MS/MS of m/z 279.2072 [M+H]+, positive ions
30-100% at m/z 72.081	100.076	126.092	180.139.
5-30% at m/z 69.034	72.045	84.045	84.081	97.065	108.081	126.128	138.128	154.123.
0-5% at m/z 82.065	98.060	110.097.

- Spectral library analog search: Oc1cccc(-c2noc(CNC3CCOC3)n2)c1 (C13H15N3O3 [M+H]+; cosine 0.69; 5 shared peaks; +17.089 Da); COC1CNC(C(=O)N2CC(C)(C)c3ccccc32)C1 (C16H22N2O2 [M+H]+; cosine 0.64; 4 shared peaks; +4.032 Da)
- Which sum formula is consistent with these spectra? C16H26N2O2
- Assign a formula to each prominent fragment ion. 126.092 C7H12NO+; 100.076 C5H10NO+; 72.081 C4H10N+
- How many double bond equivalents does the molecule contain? 5
- Enter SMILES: O=C(C1CN(C2CCOC2)C1)N(C1CCC1)C1CCC1
- Instrument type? Bruker timsTOF Pro 2
- Energy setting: 40 eV
- CCS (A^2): 171.7
